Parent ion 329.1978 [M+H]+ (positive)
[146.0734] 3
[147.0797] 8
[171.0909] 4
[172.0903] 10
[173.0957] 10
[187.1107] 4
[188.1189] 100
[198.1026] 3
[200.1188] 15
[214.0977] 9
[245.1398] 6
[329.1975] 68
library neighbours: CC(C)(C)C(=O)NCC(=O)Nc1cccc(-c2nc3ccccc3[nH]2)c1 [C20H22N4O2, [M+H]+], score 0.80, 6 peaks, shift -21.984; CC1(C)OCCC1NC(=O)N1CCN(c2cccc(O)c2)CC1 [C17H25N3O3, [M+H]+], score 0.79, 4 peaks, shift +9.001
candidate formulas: C12H30Cl2N6 (-1.1 ppm), C18H24N4O2 (+1.8 ppm), C17H29ClN2O2 (-3.8 ppm); 29 CHNOPSFCl formulas within 10 ppm
formula: C18H24N4O2
fragments: 214.0977 C12H12N3O+, 200.1188 C12H14N3+, 188.1189 C11H14N3+
groups: amide, benzene ring, imidazole
smiles: O=C(NCC(=O)Nc1ccc2c(c1)nc(C1CC1)n2C)C(C)(C)C
instrument: Bruker timsTOF Pro 2
collision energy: stepped 20/40/60 eV
ccs: 191.0
